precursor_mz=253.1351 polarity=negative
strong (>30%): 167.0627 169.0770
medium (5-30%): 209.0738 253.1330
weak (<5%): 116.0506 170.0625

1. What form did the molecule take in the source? [M-H]-
2. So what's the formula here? C16H18N2O
3. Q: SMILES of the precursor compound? c1cncc(-c2ccccc2)c1NC(=O)CCCC
4. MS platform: Bruker timsTOF Pro 2
5. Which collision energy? 40 eV
6. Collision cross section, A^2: 161.8
